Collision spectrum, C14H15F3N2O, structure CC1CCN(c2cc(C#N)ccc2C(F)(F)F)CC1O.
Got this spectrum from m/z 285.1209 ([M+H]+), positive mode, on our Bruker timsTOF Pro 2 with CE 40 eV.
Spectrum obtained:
abundant: 179.0420 [C9H5F2N2+] 197.0328 [C9H4F3N2+] 225.0645 [C11H8F3N2+]. less abundant: 152.0308 [C8H4F2N+] 159.0354 [C9H4FN2+] 170.0218 [C8H3F3N+] 205.0583 267.1110 [C14H14F3N2+].
CCS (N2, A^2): 159.4
